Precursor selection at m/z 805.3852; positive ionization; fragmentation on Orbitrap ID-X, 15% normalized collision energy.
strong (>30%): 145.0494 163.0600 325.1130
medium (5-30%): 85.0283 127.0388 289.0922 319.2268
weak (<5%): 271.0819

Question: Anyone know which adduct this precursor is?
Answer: [M+H]+
Question: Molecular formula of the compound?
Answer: C38H60O18
Question: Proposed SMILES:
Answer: C=C1CC23CCC4C(C)(C(=O)O)CCCC4(C)C2CCC1(OC1OC(CO)C(O)C(OC2OC(CO)C(O)C(O)C2O)C1OC1OC(CO)C(O)C(O)C1O)C3
Question: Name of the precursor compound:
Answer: Rebaudioside B
